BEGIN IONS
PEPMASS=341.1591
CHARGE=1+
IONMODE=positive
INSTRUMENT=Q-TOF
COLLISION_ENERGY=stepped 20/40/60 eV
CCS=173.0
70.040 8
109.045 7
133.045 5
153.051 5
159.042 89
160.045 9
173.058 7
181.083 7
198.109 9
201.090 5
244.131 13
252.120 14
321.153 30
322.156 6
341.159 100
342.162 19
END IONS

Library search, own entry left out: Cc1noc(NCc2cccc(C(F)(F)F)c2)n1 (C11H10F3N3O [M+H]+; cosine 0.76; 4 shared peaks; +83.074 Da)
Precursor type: [M+H]+
Formula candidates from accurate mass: C18H23ClF2N2 (+0.1 ppm), C15H26F2O4S (-0.5 ppm), C16H19F3N4O (+2.1 ppm), C9H16F4N10 (+6.7 ppm), C16H25ClN4S (+8.8 ppm); 50 CHNOPSFCl formulas within 10 ppm
Molecular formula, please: C16H19F3N4O
Give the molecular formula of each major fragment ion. 321.153 C16H19F2N4O+; 252.120 C14H16F2NO+; 244.131 C13H17F3N+; 198.109 C11H14F2N+; 181.083 C11H11F2+; 173.058 C9H8F3+; 109.045 C7H6F+; 70.040 C2H4N3+
Output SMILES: CC(C(=O)NCC(C)(C)c1cccc(C(F)(F)F)c1)n1cncn1
